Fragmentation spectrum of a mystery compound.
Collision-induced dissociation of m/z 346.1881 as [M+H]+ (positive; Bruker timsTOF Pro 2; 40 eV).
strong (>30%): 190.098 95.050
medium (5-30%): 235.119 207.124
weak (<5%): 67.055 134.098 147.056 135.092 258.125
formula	C17H23N5O3
name	3-[1-({[1-(furan-2-yl)ethyl]carbamoyl}methyl)piperidin-3-yl]-1H-pyrazole-5-carboxamide
smiles	CC(NC(=O)CN1CCCC(c2cc(C(N)=O)[nH]n2)C1)c1ccco1
